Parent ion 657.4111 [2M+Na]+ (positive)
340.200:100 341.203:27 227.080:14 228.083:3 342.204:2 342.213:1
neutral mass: 317.2103
formula: C18H27N3O2
smiles: CNC(=O)c1cccc(CCNC(=O)N2CCC(C)CC2C)c1
name: 2,4-dimethyl-N-{2-[3-(methylcarbamoyl)phenyl]ethyl}piperidine-1-carboxamide
instrument: Bruker timsTOF Pro 2
collision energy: 40 eV
ccs: 251.7
